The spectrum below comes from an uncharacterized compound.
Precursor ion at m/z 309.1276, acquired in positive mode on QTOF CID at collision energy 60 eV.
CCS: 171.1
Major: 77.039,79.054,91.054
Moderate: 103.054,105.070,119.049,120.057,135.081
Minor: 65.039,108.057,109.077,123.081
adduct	[M+H]+
formula	C15H20N2O3S
smiles	CCc1nc(C)cn1S(=O)(=O)c1cc(C)c(OC)cc1C
